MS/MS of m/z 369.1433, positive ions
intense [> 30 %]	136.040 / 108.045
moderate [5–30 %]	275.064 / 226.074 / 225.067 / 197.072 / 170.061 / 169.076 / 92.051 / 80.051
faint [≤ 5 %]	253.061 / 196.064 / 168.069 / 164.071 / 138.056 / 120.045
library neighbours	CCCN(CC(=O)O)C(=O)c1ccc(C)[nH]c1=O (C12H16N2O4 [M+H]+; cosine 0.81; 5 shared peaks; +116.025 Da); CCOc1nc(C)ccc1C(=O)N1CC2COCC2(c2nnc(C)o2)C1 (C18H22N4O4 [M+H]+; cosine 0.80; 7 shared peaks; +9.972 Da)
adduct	[M+H]+
candidate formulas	C12H21F5N2O5 (-2.8 ppm), C18H19F3N2O3 (+3.4 ppm), C15H24Cl2F2N4 (+3.8 ppm), C18H25O6P (-7.7 ppm); 102 CHNOPSFCl formulas within 10 ppm
formula	C18H19F3N2O3
smiles	CCOc1ccc(NC(=O)c2ccc(C)nc2OCC)c(C(F)(F)F)c1
name	2-ethoxy-N-[4-ethoxy-2-(trifluoromethyl)phenyl]-6-methylpyridine-3-carboxamide
instrument	Bruker timsTOF Pro 2
collision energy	60 eV
ccs	183.7
